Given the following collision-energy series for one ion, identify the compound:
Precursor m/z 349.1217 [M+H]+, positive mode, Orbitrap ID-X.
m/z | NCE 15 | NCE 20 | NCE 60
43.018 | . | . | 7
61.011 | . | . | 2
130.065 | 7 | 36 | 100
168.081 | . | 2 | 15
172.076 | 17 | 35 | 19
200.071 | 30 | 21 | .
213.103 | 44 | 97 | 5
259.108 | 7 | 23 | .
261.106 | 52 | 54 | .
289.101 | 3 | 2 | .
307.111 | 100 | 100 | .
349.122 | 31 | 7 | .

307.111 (C15H19N2O3S+) dominates at low energy and 130.065 (C9H8N+) at high energy.
Question: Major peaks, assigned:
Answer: 307.111 C15H19N2O3S+, 261.106 C14H17N2OS+, 259.108 C14H15N2O3+, 213.103 C13H13N2O+, 200.071 C12H10NO2+, 172.076 C11H10NO+, 130.065 C9H8N+
Question: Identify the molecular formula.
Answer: C17H20N2O4S
Question: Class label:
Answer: Amino acids, peptides, and analogues
Question: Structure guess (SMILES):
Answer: c1(C(C)=O)cn(CC(=O)NC(CCSC)C(=O)O)c2ccccc12
Question: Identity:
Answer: EiM08-11071
